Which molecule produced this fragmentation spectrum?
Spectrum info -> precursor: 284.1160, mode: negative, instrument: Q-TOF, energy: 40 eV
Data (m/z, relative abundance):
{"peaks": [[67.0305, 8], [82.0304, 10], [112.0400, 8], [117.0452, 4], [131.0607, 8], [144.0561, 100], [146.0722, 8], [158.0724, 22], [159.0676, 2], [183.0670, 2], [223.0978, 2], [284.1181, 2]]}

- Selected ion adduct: [M-H]-
- Which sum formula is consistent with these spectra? C14H15N5O2
- In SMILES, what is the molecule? O=C1CCC(C(=O)NCc2ccnc(-n3cccn3)c2)N1
